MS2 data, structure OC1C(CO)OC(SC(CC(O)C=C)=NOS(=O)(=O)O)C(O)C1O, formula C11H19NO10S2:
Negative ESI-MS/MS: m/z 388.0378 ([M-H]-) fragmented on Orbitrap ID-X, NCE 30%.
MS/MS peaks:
96.959 100
74.990 31
388.037 23
95.952 20
135.970 9
195.032 8
146.027 6
259.012 6
79.957 5
274.989 4
